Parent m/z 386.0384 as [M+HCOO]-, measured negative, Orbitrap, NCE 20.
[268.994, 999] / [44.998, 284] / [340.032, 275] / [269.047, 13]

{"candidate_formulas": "C14H13ClFN3O2S (+0.3 ppm), C8H13Cl2N7O4 (-1.2 ppm), C12H9F2N5O3S (+2.3 ppm); 55 CHNOPSFCl formulas within 5 ppm", "formula": "C14H13ClFN3O2S", "fragments": "340.032 C14H12ClFN3O2S-", "neutral_losses": "CH2O2 (formic acid from the adduct) to 340.032", "smiles": "CCNC(=O)c1nc(C(=O)NCc2ccc(F)c(Cl)c2)cs1"}
